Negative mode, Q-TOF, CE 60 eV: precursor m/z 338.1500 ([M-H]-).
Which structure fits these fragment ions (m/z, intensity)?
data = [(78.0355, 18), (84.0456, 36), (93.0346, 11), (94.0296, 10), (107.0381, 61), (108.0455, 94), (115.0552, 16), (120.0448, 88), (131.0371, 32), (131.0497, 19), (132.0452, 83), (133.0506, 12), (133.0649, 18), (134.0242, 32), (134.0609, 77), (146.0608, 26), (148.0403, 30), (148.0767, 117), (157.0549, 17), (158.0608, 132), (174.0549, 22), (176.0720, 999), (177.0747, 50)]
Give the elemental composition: C19H21N3O3
Structural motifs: amide; lactam; benzene ring; pyridine
SMILES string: CC(NC(=O)COc1cccc(N2CCCC2=O)c1)c1ccncc1
